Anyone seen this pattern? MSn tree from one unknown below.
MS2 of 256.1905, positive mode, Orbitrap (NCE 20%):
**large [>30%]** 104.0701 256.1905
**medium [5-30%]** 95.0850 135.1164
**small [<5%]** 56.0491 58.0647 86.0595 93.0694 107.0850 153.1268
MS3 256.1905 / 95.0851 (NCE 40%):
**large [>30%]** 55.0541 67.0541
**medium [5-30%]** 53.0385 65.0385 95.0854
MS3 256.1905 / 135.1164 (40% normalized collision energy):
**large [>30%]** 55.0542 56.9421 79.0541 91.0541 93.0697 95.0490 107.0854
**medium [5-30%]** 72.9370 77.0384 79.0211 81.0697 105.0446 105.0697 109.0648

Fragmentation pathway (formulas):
C14H26NO3+, minus C7H15NO3 gives C7H11+
C14H26NO3+, minus C4H11NO3 gives C10H15+
1. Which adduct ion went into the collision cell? [M+H]+
2. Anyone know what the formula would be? C14H25NO3
3. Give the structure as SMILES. C=C(C)C1CCC(C)(O)C([N+]2([O-])CCOCC2)C1
